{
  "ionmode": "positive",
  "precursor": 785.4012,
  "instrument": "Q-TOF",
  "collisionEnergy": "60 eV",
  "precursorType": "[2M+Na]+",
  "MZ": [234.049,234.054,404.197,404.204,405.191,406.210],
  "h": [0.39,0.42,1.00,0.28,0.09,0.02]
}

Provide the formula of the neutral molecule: C22H27N3O3
Write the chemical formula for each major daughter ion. 234.054 C15H8NO2+
Proposed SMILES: CCCC(=O)NC1CCCN(C(=O)c2cc(-c3ccccc3)c(C)[nH]c2=O)C1
